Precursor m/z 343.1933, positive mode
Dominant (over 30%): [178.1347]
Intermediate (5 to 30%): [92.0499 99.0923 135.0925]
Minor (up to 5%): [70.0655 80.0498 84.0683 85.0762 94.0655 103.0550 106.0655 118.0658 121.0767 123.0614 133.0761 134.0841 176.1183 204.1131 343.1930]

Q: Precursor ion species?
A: [M+H]+
Q: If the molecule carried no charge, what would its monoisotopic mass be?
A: 342.1856
Q: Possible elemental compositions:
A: C19H23FN4O (+1.3 ppm), C16H29F3O2S (+5.8 ppm), C14H29F2N2O3P (-6.9 ppm), C21H26O4 (+8.5 ppm), C17H33Cl2FO (-9.4 ppm); 42 CHNOPSFCl formulas within 10 ppm
Q: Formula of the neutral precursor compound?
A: C19H23FN4O
Q: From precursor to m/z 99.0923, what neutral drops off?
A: C14H13FN2O
Q: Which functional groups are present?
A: tertiary amine, urea, benzene ring, pyridine, piperazine, aryl fluoride
Q: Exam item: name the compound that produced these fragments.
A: N-[2-(3-fluorophenyl)ethyl]-4-[(pyridin-2-yl)methyl]piperazine-1-carboxamide
Q: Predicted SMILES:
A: c1(F)cccc(CCNC(=O)N2CCN(Cc3ccccn3)CC2)c1
Q: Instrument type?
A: Bruker timsTOF Pro 2
Q: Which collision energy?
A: 20/40/60 eV combined
Q: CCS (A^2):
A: 171.6
